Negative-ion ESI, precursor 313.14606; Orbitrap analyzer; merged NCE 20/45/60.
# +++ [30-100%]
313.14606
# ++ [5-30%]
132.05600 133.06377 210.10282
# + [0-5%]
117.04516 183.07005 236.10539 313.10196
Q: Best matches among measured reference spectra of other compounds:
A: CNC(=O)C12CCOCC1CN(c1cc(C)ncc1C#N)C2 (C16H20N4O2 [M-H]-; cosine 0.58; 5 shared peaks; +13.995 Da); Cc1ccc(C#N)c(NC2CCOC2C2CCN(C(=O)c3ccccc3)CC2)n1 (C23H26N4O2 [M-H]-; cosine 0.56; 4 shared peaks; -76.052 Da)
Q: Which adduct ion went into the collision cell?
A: [M-H]-
Q: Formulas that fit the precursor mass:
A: C20H18N4 (+0.6 ppm), C12H19F5N4 (+1.1 ppm), C13H28Cl2N2O2 (+1.8 ppm), C11H24ClFN4O3 (+3.9 ppm); 18 CHNOPSFCl formulas within 5 ppm
Q: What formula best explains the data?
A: C20H18N4
Q: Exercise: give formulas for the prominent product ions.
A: 236.10539 C14H12N4-, 210.10282 C13H12N3-
Q: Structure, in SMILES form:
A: Cc1cc(C)n2c(Nc3ccccc3)c(-c3ccccc3)nc2n1
